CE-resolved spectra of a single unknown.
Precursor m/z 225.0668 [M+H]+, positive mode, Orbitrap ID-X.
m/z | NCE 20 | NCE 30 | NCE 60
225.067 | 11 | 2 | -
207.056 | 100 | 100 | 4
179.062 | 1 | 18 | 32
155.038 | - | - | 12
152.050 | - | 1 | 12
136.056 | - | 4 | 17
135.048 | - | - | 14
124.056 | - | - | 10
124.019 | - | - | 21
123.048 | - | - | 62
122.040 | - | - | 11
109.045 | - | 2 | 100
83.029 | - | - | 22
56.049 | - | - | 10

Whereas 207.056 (C10H8FN2O2+) is the most intense fragment under gentle conditions, 109.045 (C7H6F+) prevails under harsh ones.
{"fragments": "207.056 C10H8FN2O2+; 179.062 C9H8FN2O+; 155.038 C7H6FNO2+; 152.050 C8H7FNO+; 136.056 C8H7FN+; 135.048 C8H6FN+; 124.019 C6H3FNO+; 123.048 C7H6FN+", "formula": "C10H9FN2O3", "smiles": "O=C(O)c1cc(N2CCNC2=O)ccc1F"}
